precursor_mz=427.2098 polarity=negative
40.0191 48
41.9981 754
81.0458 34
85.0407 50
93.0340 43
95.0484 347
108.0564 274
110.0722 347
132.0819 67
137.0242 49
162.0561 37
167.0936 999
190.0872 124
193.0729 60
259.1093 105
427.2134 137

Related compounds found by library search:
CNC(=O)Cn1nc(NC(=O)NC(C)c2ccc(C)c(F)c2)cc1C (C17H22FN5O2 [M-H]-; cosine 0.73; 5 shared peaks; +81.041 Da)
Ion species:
[M-H]-
Formulas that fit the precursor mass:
C21H28N6O4 (-0.3 ppm), C18H34F2N2O5S (+3.3 ppm), C22H24N10 (-3.4 ppm), C20H31F2N4O2P (+4.2 ppm); 59 CHNOPSFCl formulas within 5 ppm
What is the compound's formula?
C21H28N6O4
For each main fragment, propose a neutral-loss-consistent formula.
167.0936 C7H11N4O-; 95.0484 C4H5N3-; 41.9981 CNO-
Annotated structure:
CNC(=O)Cn1nc(NC(=O)NC(C)c2ccc(OCC(=O)NC3CC3)cc2)cc1C
Instrument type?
Orbitrap ID-X, MSn scans merged into one pseudo-MS2
Which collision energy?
NCE 15/20/40/60 merged
